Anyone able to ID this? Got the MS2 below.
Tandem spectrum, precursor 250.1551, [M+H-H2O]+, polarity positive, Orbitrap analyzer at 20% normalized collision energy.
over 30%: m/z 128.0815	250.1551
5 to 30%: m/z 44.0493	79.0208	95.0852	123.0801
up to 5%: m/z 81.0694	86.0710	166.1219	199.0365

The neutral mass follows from [M+H-H2O]+ as 250.1551 + 17.0033 = 267.1584 Da.
Got 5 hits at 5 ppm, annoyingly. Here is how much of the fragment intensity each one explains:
C13H21N3O3 +0.4 ppm, 96%
C10H22FN3O4 -3.9 ppm, 89%
C7H22N7O2P +4.2 ppm, 96%
Equal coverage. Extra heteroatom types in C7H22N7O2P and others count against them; C13H21N3O3 stands (+0.4 ppm, RDBE 5).
The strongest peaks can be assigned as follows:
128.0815 C5H10N3O+, loss of C8H10O
123.0801 C8H11O+, loss of C5H9N3O
95.0852 C7H11+, loss of C6H9N3O2
44.0493 C2H6N+, loss of C11H14N2O2
The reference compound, C1CCC(O)C(CC(=O)N(C)Cc2noc(C)n2)C1, has the formula C13H21N3O3.
Configuration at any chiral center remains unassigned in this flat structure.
